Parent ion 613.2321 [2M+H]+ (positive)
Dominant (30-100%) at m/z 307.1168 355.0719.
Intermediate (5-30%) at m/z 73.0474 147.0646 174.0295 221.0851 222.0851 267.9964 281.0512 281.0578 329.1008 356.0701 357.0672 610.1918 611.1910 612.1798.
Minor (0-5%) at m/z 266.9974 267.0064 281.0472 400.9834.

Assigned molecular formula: C14H15FN4O3
Putative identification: N-(carbamoylmethyl)-3-[3-(4-fluorophenyl)-1,2,4-oxadiazol-5-yl]-N-methylpropanamide
Putative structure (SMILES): CN(CC(N)=O)C(=O)CCc1nc(-c2ccc(F)cc2)no1
MS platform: Bruker timsTOF Pro 2
CE: 20/40/60 eV combined
Collision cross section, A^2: 229.9
